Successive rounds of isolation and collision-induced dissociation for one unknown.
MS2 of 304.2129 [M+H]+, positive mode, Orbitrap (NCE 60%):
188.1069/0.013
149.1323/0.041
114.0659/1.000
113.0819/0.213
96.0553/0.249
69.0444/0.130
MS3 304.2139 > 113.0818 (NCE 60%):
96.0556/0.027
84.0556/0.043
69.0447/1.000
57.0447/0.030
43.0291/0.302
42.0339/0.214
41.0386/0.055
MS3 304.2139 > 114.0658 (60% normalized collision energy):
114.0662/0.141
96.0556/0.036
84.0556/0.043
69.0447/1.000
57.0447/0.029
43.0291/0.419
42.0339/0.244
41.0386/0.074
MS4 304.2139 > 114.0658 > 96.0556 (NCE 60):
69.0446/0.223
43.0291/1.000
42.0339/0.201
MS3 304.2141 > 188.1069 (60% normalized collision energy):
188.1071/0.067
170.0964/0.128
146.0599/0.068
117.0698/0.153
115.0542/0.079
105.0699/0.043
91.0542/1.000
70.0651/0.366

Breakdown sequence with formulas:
C16H26N5O+ -(C12H17NO)-> C4H9N4+
C16H26N5O+ -(C4H12N4)-> C12H14NO+
FORMULA: C16H25N5O
SMILES: n1(C)cnc(CNC(=O)NCC2C3CC4CC(C3)CC2C4)n1
NAME: 1-[(adamantan-2-yl)methyl]-3-[(1-methyl-1H-1,2,4-triazol-3-yl)methyl]urea
